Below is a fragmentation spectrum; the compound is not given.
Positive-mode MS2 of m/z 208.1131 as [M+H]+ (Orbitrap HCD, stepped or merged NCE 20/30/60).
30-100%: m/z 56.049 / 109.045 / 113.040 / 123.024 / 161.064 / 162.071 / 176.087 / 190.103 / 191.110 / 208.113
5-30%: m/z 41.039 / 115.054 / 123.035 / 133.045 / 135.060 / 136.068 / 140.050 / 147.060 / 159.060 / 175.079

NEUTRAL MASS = 207.1059
PRECURSOR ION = C12H15FNO+
FRAGMENTS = 191.110 C12H14FN+; 190.103 C12H13FN+; 176.087 C11H11FN+; 162.071 C10H9FN+; 109.045 C7H6F+
NEUTRAL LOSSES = H2O (water) to 190.103
DIAGNOSTIC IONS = 109.045 = fluorobenzyl
FORMULA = C12H14FNO
RDBE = 6
GROUPS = benzene ring, aryl fluoride
SMILES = CCC(=NO)C(C)=Cc1ccc(F)cc1
